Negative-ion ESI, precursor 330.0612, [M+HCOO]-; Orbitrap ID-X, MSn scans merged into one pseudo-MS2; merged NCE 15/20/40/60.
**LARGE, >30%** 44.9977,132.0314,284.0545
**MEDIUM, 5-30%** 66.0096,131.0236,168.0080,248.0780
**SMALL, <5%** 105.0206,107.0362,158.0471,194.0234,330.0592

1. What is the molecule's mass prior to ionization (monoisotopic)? 285.0629
2. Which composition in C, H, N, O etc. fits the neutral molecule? C10H12ClN5O3
3. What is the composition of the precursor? C11H13ClN5O5-
4. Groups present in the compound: alcohol; imidazole; pyrimidine; aryl chloride
5. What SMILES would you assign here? Nc1nc(Cl)nc2c1ncn2C1CC(O)C(CO)O1
6. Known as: Cladribine
